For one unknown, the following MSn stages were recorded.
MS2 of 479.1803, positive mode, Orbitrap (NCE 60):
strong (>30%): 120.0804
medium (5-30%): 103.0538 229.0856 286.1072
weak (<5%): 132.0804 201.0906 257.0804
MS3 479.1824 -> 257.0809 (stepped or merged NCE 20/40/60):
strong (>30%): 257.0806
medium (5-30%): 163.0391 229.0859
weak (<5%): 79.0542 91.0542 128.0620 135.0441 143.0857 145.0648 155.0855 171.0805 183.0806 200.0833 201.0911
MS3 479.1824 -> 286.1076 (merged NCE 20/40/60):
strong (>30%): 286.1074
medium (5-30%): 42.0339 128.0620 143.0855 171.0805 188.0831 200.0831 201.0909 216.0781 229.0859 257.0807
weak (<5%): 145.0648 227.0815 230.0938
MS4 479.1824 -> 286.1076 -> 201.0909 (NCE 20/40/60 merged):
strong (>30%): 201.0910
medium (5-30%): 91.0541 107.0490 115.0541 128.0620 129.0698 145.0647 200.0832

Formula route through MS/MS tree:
C26H27N2O7+ -(C11H14N2O3)-> C15H13O4+
C26H27N2O7+ -(C10H11NO3)-> C16H16NO4+ -(C3H3NO2)-> C13H13O2+
- Give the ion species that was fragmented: [M+H]+
- Composition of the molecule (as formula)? C26H26N2O7
- Based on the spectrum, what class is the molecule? Carboxylic acids and derivatives
- Identify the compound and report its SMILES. O=C(COc1ccc2c3c(c(=O)oc2c1)CCCC3)NCC(=O)NC(Cc1ccccc1)C(=O)O
- Name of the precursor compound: EiM07-17378
